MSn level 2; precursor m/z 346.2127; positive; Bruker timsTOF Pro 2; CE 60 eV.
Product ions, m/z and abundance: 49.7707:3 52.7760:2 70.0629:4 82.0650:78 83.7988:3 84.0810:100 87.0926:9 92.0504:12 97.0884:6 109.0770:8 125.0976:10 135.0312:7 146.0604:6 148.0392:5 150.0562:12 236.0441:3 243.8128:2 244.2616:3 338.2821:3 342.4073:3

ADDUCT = [M+H]+
FORMULA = C19H27N3O3
SMILES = COc1cc(C#N)ccc1OCCCC(=O)N1CC(C)C(N(C)C)C1
